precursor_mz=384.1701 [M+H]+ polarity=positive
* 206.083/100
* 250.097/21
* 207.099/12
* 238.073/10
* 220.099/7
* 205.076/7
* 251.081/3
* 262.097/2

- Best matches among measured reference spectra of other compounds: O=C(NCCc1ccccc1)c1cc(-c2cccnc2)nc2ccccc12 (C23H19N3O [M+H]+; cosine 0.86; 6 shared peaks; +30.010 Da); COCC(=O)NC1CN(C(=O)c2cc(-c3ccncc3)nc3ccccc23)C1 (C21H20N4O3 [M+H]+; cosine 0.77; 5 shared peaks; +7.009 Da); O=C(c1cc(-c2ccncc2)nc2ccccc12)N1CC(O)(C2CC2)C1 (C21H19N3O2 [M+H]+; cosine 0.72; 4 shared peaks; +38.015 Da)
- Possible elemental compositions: C14H19F2N9O2 (-0.4 ppm), C14H27F2N5OS2 (+0.8 ppm), C24H21N3O2 (-1.4 ppm), C15H23FN7O2P (-1.7 ppm); 43 CHNOPSFCl formulas within 5 ppm
- What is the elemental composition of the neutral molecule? C24H21N3O2
- Can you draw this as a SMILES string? c1ccccc1CC(CO)NC(=O)c1cc(-c2ccncc2)nc2ccccc12
- Which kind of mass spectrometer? Orbitrap ID-X
- Energy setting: 60% (normalized)
